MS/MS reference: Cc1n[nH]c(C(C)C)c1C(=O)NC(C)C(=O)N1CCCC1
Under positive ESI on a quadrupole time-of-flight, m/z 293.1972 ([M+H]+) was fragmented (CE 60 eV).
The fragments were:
mz,intensity,formula
79.055,6,
80.050,7,C5H6N+
83.061,22,C4H7N2+
92.050,9,C6H6N+
95.061,26,C5H7N2+
96.081,9,C6H10N+
107.061,12,C6H7N2+
108.068,22,C6H8N2+
109.040,41,C5H5N2O+
109.075,12,C6H9N2+
123.056,43,C6H7N2O+
123.092,35,C7H11N2+
133.077,13,C8H9N2+
135.056,34,C7H7N2O+
136.063,25,C7H8N2O+
151.087,100,C8H11N2O+
Collision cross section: 179.4
